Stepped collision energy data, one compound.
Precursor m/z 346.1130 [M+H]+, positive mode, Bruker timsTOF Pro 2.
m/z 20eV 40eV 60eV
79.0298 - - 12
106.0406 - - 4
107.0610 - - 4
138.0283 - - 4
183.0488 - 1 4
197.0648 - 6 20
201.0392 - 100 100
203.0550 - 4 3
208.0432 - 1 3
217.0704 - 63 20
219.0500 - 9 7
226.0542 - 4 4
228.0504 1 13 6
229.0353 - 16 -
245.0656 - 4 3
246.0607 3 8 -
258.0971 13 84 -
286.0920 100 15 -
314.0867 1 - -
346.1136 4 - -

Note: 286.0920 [C11H11F3N5O+] is the top peak at low CE, replaced by 201.0392 [C7H4F3N4+] once the energy is high.
Q: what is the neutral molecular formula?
C13H14F3N5O3
In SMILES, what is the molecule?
COC(=O)C(C)(C)NC(=O)c1cc(C)nc2nc(C(F)(F)F)nn12
